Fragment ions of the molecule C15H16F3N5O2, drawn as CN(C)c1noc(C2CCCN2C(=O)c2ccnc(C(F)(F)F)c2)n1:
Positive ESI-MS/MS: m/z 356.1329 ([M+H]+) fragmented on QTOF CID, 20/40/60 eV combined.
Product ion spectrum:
≤ 5 %: [95.0607; 258.0847]
5–30 %: [71.0609; 96.0247; 96.0448; 126.0155; 271.0693; 356.1337]
> 30 %: [146.0216; 166.0979; 174.0165; 243.0745]
CCS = 181.8
